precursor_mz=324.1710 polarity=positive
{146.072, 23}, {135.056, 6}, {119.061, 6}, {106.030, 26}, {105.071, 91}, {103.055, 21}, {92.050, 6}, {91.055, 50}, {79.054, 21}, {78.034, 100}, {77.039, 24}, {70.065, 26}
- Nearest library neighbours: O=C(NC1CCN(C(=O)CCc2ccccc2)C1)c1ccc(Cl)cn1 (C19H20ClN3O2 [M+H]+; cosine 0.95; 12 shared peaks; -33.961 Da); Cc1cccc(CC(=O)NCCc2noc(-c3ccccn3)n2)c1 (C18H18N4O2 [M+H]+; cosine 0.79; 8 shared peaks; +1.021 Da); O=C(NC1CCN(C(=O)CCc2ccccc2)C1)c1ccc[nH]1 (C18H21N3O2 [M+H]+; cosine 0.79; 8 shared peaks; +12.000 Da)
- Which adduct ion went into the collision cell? [M+H]+
- Best-fit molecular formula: C19H21N3O2
- Give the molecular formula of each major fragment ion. 146.072 C8H8N3+, 106.030 C6H4NO+, 105.071 C8H9+, 91.055 C7H7+, 79.054 C6H7+, 78.034 C5H4N+, 77.039 C6H5+, 70.065 C4H8N+
- What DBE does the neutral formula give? 11
- Write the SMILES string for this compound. O=C(NC1CCN(C(=O)CCc2ccccc2)C1)c1ccccn1
- Instrument: Bruker timsTOF Pro 2
- Collision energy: 60 eV
- Collision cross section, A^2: 176.4
